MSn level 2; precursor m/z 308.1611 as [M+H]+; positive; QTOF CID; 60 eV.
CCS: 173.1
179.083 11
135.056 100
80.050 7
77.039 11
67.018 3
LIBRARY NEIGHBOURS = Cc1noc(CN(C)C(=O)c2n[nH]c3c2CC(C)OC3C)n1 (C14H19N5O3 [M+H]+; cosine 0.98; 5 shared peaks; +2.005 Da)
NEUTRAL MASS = 307.1532
FORMULA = C15H21N3O4
FRAGMENTS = 179.083 C9H11N2O2+, 135.056 C7H7N2O+, 80.050 C5H6N+, 77.039 C6H5+, 67.018 C4H3O+
SMILES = CC1Cc2c(C(=O)N3CC4(COCCO4)C3)n[nH]c2C(C)O1
